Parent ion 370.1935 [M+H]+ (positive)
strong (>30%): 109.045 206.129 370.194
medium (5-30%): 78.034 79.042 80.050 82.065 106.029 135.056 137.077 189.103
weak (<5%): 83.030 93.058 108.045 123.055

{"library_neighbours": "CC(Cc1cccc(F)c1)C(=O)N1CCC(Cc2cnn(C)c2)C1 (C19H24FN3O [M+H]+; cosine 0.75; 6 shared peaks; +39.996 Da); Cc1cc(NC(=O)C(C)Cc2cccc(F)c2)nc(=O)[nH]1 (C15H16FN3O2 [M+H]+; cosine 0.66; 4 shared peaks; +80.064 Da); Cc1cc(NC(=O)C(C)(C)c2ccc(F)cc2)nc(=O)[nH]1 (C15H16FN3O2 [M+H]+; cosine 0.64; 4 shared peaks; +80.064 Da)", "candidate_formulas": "C13H31N5O3S2 (-1.6 ppm), C21H24FN3O2 (+2.6 ppm), C13H28FN5O4S (+4.4 ppm), C26H24FN (-8.3 ppm), C17H20FN9 (+9.9 ppm); 50 CHNOPSFCl formulas within 10 ppm", "formula": "C21H24FN3O2", "fragments": "206.129 C11H16N3O+; 189.103 C11H13N2O+; 137.077 C9H10F+; 135.056 C7H7N2O+; 109.045 C7H6F+; 106.029 C6H4NO+; 80.050 C5H6N+; 79.042 C5H5N+", "smiles": "CC(Cc1ccccc1F)C(=O)NC1CCN(C(=O)c2ccncc2)CC1", "instrument": "Bruker timsTOF Pro 2", "collision_energy": "stepped 20/40/60 eV", "ccs": "190.7"}
